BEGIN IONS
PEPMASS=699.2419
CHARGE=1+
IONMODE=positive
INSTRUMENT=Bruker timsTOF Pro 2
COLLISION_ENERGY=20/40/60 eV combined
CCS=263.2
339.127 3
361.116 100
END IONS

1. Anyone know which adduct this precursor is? [2M+Na]+
2. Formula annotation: C19H18N2O4
3. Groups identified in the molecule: amide; methoxy; benzene ring
4. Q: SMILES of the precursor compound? COc1cccc(C(=O)Nc2cccc(-c3ncc(C)o3)c2)c1OC
